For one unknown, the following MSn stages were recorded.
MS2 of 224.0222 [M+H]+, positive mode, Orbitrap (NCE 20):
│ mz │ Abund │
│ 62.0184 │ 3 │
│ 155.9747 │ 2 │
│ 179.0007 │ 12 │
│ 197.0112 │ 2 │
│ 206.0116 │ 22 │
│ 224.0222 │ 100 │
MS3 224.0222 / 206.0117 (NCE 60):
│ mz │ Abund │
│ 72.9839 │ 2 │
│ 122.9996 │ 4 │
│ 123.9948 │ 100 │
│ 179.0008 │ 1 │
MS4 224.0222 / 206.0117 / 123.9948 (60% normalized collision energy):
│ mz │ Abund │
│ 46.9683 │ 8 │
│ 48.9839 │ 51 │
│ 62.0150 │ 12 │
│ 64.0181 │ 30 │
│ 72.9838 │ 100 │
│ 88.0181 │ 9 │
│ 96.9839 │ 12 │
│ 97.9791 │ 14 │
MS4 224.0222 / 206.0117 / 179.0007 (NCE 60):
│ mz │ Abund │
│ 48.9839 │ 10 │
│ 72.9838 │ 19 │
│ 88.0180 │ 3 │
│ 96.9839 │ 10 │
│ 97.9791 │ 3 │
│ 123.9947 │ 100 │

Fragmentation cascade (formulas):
C9H7ClN3O2+, minus H2O gives C9H5ClN3O+, minus CHN gives C8H4ClN2O+
- Candidate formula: C9H6ClN3O2
- Deduced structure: c1c(Cl)ccc(-n2cncn2)c1C(=O)O
- Chemical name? 5-CHLORO-2-(1H-1,2,4-TRIAZOL-1-YL)BENZOIC ACID
